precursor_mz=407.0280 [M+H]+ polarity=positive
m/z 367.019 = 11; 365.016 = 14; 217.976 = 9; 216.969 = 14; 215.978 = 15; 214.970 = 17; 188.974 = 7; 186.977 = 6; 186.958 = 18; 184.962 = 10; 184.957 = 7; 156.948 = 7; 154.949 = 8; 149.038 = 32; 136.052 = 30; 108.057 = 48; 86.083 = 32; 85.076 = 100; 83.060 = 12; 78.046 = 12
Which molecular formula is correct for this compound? C14H19BrN2O5S. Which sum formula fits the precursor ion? C14H20BrN2O5S+. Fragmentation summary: 108.057 C7H8O+, 86.083 C4H10N2+, 85.076 C4H9N2+. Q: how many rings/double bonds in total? 6. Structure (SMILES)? COc1cc(S(=O)(=O)N2CCN(C(C)=O)CC2)c(OC)cc1Br. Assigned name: 1-[4-(4-bromo-2,5-dimethoxybenzenesulfonyl)piperazin-1-yl]ethan-1-one. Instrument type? Bruker timsTOF Pro 2. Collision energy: 40 eV. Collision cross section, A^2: 184.8.
